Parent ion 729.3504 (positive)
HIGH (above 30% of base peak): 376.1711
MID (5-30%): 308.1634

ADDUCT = [2M+Na]+
FORMULA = C19H25F2NO3
NAME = (3S)-3-(difluoromethoxy)-1-[1-(3-methoxy-4-methylphenyl)cyclopentanecarbonyl]pyrrolidine
SMILES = FC(F)OC1CCN(C(=O)C2(c3ccc(C)c(OC)c3)CCCC2)C1
INSTRUMENT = Bruker timsTOF Pro 2
COLLISION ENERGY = stepped 20/40/60 eV
CCS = 269.1
